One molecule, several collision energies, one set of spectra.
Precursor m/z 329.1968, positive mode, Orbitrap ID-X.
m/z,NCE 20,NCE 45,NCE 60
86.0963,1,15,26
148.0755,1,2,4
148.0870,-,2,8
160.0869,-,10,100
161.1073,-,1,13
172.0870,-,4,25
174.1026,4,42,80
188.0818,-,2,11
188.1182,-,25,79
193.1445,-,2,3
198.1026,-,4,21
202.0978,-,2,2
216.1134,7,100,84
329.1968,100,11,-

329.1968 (C18H25N4O2+) is most intense at low collision energy but is overtaken by 160.0869 (C9H10N3+) at high collision energy.
Question: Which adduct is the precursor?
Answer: [M+H]+
Question: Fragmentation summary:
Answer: 216.1134 C12H14N3O+; 198.1026 C12H12N3+; 188.1182 C11H14N3+; 188.0818 C10H10N3O+; 174.1026 C10H12N3+; 172.0870 C10H10N3+; 161.1073 C10H13N2+; 160.0869 C9H10N3+
Question: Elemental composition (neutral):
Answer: C18H24N4O2
Question: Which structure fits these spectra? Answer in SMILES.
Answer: Cc1cc(C)c(C#N)c(N2CCOC(C(=O)N3CCCCC3)C2)n1
